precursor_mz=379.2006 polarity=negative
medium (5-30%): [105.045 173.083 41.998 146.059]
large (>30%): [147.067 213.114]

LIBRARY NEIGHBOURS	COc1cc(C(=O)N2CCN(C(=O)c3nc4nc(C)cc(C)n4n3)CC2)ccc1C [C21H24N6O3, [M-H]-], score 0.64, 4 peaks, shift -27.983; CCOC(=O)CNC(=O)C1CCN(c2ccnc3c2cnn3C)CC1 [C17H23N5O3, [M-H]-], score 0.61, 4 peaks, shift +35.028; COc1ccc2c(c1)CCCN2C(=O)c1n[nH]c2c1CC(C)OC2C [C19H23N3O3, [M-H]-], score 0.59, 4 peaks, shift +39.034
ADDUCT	[M+Cl]-
FORMULA	C18H28N6O
PRECURSOR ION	C18H28ClN6O-
FRAGMENTS	213.114 C12H13N4-, 173.083 C9H9N4-, 147.067 C7H7N4-, 105.045 C6H5N2-, 41.998 CNO-
SMILES	CCN(CC)CC(=O)NCC1CC(Nc2ncnc3cc(C)[nH]c23)C1
INSTRUMENT	Orbitrap ID-X
COLLISION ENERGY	NCE 60
